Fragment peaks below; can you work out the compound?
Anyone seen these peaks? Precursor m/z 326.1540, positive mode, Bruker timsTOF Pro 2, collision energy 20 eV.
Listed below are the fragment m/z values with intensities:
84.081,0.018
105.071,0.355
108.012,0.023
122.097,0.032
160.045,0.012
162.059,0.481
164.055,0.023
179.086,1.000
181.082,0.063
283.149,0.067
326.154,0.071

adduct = [M+H]+
formula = C15H23N3O3S
smiles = Cc1ccccc1CNC(=O)NC1CCN(S(C)(=O)=O)CC1
